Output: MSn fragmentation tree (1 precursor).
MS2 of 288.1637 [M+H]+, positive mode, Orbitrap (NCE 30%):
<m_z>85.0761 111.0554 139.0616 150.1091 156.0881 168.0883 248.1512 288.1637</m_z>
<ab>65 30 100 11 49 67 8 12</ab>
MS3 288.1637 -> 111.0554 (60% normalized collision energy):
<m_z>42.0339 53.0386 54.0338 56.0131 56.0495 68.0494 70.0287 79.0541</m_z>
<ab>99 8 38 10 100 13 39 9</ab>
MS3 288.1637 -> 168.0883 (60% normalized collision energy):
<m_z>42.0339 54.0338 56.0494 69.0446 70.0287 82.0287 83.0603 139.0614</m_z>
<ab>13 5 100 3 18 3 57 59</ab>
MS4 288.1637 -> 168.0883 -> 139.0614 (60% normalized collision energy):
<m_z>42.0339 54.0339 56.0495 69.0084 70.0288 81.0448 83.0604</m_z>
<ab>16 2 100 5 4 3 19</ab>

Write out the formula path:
C12H20F2N5O+ -(C7H13F2N3)-> C5H7N2O+
C12H20F2N5O+ -(C6H10F2)-> C6H10N5O+ -(CH3N)-> C5H7N4O+
1. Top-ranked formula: C12H19F2N5O
2. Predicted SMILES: C(=O)(NCC1CCCCC1(F)F)Nc1nnn(C)c1C
